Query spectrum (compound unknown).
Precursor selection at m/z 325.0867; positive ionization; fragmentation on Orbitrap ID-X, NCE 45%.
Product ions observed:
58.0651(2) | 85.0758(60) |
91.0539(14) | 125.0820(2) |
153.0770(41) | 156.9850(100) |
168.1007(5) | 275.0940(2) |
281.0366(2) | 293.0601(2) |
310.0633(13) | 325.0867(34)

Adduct [M+H]+ -> M = 325.0867 - 1.0073 = 324.0794 Da
Note: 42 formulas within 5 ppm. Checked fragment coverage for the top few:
C9H11F3N6O4 +0.1 ppm, 99%
C10H15F2N4O4P -1.5 ppm, 100%
C14H14ClFN4O2 +1.5 ppm, 100%
C11H15ClF2N4O3 -2.0 ppm, 100%
C13H14FN4O3P +2.1 ppm, 100%
Fragment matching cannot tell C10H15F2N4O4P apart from C14H14ClFN4O2; the correct formula is C14H14ClFN4O2 (+1.5 ppm, RDBE 9).
With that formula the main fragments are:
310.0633 C13H12ClFN4O2+, loss of a methyl radical (CH3)
168.1007 C7H12N4O+, loss of C7H3ClFO
156.9850 C7H3ClFO+, loss of C7H12N4O
153.0770 C6H9N4O+, loss of C8H6ClFO
Observed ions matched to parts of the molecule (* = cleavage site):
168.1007 *Nc1cnc(OC)nc1N(C)C
156.9850 *C(=O)c1ccc(F)cc1Cl
Assigned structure COc1ncc(NC(=O)c2ccc(F)cc2Cl)c(N(C)C)n1; molecular formula C14H14ClFN4O2.
